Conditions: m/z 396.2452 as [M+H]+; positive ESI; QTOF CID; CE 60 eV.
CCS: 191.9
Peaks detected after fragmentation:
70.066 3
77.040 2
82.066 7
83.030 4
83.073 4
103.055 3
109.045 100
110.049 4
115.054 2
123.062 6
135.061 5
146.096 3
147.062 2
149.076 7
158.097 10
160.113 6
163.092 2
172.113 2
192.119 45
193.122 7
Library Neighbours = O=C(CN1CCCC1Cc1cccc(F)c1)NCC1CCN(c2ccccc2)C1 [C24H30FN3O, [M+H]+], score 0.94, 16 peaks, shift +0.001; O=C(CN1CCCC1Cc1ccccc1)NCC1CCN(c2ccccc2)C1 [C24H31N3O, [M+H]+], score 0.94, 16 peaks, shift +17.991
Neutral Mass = 395.2373
Candidate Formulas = C24H30FN3O (+1.6 ppm), C17H38N3O3PS (+2.0 ppm), C16H31F6N3O (+2.0 ppm); 37 CHNOPSFCl formulas within 10 ppm
Formula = C24H30FN3O
Fragments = 192.119 C12H15FN+, 158.097 C11H12N+, 149.076 C10H10F+, 135.061 C9H8F+, 123.062 C8H8F+, 109.045 C7H6F+, 83.073 C5H9N+, 82.066 C5H8N+
Diagnostic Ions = 109.045 = fluorobenzyl; 70.066 = pyrrolinium (proline/pyrrolidine immonium)
Smiles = O=C(CN1CCCC1Cc1ccc(F)cc1)NCC1CCN(c2ccccc2)C1
